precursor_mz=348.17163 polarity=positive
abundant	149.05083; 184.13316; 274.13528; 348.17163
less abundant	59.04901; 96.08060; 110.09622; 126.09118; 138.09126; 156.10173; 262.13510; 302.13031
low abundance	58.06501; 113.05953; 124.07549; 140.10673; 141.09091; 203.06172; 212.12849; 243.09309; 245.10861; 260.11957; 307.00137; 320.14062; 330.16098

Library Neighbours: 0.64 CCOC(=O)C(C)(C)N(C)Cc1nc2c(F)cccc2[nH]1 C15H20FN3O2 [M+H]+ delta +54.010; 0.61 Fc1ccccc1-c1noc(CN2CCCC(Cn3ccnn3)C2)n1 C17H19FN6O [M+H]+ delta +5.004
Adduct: [M+H]+
Formula: C18H22FN3O3
Smiles: CCOCC(=O)N1CCCC(Cc2nc(-c3ccccc3F)no2)C1
Instrument: Orbitrap ID-X
Collision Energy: 30% (normalized)
